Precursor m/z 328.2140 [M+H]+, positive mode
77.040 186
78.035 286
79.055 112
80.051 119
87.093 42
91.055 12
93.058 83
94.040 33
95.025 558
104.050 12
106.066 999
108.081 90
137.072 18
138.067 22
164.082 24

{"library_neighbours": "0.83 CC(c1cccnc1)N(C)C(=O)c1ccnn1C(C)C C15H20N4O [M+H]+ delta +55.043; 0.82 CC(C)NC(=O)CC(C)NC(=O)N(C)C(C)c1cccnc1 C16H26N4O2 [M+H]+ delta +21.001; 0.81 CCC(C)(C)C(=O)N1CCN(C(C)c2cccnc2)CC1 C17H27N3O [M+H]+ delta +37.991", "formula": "C18H25N5O", "fragments": "108.081 C7H10N+; 106.066 C7H8N+; 95.025 C4H3N2O+; 93.058 C6H7N+; 80.051 C5H6N+; 79.055 C6H7+; 78.035 C5H4N+; 77.040 C6H5+", "groups": "amide, tertiary amine, pyridine, piperazine, pyrazole", "smiles": "CC(c1cccnc1)N1CCN(C(=O)c2ccnn2C(C)C)CC1", "instrument": "Bruker timsTOF Pro 2", "collision_energy": "60 eV", "ccs": "184.9"}
